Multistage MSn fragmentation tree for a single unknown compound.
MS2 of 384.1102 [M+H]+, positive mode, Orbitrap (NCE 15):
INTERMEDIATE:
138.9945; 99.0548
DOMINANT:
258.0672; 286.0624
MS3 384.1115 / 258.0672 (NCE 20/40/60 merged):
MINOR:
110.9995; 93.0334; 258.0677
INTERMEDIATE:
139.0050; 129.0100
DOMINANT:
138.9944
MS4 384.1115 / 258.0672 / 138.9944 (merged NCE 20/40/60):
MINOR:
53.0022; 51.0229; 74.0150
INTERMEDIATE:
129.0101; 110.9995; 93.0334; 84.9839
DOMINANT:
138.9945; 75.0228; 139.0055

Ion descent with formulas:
C20H19ClN3O3+, minus C5H6N2O2 gives C15H13ClNO+, minus C8H9N gives C7H4ClO+
Top-ranked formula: C20H18ClN3O3. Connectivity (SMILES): Cc1cc(NC(=O)C(Cc2ccccc2)NC(=O)c2ccccc2Cl)no1.
